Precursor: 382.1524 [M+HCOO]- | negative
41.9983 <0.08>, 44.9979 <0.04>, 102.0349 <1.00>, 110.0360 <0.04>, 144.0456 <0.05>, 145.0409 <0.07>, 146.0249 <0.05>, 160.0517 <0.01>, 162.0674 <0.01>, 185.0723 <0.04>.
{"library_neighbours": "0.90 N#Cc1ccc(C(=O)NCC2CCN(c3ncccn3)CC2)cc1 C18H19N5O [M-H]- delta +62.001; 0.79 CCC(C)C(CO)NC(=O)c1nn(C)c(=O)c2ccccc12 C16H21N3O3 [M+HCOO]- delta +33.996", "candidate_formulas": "C9H21FN9O2P (+0.6 ppm), C18H19N5O2 (+1.0 ppm), C13H20ClN9 (+3.5 ppm); 19 CHNOPSFCl formulas within 5 ppm", "formula": "C18H19N5O2", "fragments": "145.0409 C8H5N2O-, 102.0349 C7H4N-, 41.9983 CNO-", "name": "4-CYANO-N-[1-(3-ETHOXYPYRAZIN-2-YL)PYRROLIDIN-3-YL]BENZAMIDE", "smiles": "CCOc1nccnc1N1CCC(NC(=O)c2ccc(C#N)cc2)C1", "instrument": "Orbitrap ID-X", "collision_energy": "NCE 60"}
